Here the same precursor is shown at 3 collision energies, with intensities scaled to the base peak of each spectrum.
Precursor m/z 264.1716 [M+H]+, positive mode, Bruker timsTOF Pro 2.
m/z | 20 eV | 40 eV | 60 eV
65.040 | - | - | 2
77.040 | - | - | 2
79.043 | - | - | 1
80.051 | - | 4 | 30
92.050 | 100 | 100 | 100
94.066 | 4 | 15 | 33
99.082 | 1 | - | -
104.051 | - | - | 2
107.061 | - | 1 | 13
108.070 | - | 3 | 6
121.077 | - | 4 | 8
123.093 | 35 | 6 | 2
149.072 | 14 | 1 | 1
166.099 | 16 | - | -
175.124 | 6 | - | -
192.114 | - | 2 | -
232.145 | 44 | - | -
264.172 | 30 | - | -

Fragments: 232.145 C13H18N3O+, 166.099 C8H12N3O+, 149.072 C8H9N2O+, 123.093 C7H11N2+, 107.061 C6H7N2+, 94.066 C6H8N+, 92.050 C6H6N+, 80.051 C5H6N+
Formula: C14H21N3O2
Smiles: COCC1CCC1NC(=O)N(C)Cc1cccnc1
Name: 3-[(1R,2S)-2-(methoxymethyl)cyclobutyl]-1-methyl-1-[(pyridin-3-yl)methyl]urea
